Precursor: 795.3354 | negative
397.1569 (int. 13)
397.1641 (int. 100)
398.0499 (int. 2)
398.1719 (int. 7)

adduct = [2M-H]-
formula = C19H22N6O4
instrument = Bruker timsTOF Pro 2
collision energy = 20 eV
ccs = 271.3
